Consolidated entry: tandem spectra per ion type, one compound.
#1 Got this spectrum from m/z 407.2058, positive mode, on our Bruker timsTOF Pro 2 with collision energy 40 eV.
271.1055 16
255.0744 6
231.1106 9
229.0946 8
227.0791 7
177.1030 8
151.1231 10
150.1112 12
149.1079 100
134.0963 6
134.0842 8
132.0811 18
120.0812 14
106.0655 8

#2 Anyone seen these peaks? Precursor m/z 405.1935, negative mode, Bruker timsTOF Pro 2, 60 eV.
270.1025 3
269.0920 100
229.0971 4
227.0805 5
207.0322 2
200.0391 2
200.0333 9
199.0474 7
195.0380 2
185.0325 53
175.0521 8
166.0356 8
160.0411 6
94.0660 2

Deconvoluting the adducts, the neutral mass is 406.1985 from 407.2058 as [M+H]+, 406.2008 from 405.1935 as [M-H]-.
Which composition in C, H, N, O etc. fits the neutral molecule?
C21H25F3N4O
Write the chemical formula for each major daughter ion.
from the [M+H]+ precursor, 271.1055 C13H14F3N2O+; 151.1231 C9H15N2+; 149.1079 C9H13N2+; 132.0811 C9H10N+; 120.0812 C8H10N+
Annotation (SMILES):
N(C(=O)CN1CCn2cccc2C1C)c1cc(C(F)(F)F)ccc1N1CCCC1
